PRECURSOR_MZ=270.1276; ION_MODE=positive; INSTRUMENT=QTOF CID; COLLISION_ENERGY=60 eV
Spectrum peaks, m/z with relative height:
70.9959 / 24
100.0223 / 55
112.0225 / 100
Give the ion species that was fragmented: [M+H]+
Determine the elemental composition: C12H19N3O2S
Groups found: urea; thiazole
Output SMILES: Cc1ncc(CN(C)C(=O)NCC2CCCO2)s1
Substance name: 3-methyl-3-[(2-methyl-1,3-thiazol-5-yl)methyl]-1-[(oxolan-2-yl)methyl]urea
